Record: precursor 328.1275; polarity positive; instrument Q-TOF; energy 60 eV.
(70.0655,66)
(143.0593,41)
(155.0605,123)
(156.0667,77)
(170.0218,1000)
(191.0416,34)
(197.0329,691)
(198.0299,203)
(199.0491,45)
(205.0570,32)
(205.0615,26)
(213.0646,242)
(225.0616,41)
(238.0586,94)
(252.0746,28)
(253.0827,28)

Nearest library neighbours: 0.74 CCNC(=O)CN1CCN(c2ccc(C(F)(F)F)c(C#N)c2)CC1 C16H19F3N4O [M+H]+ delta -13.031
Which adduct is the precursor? [M+H]+
Candidate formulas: C15H16F3N3O2 (+2.3 ppm), C14H27Cl2NOS (+3.6 ppm), C17H17N3O4 (-5.1 ppm); 52 CHNOPSFCl formulas within 10 ppm
Best-fit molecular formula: C15H16F3N3O2
Anyone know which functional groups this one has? amide; methoxy; aniline nitrogen; nitrile; benzene ring; piperazine; trifluoromethyl
Any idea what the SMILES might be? COCC(=O)N1CCN(c2ccc(C#N)c(C(F)(F)F)c2)CC1
